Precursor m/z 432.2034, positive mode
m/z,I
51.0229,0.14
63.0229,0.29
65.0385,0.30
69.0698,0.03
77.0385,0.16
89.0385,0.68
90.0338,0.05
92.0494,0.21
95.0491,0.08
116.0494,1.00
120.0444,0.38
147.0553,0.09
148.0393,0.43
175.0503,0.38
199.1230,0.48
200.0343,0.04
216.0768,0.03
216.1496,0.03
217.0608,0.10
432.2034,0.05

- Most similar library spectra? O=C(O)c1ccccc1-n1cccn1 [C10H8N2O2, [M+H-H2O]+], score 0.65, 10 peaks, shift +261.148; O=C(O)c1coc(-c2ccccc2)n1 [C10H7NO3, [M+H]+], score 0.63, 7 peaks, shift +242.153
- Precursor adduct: [M+H]+
- Formula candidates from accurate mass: C17H30F4N3O3P (+0.1 ppm), C24H25N5O3 (+0.9 ppm), C14H32ClFN7O3P (-3.6 ppm), C19H25F4N5O2 (+3.9 ppm), C15H30N9O2PS (-4.5 ppm); 61 CHNOPSFCl formulas within 5 ppm
- Write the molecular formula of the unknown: C24H25N5O3
- Can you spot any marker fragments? 77.0385 = phenyl
- Proposed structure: N#Cc1ccc(CN2CCC(NC(=O)CC3NC(=O)c4ccccc4NC3=O)CC2)cc1
- Which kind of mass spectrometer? Orbitrap ID-X, MSn scans merged into one pseudo-MS2
- Energy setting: NCE 20/40/45/60 merged
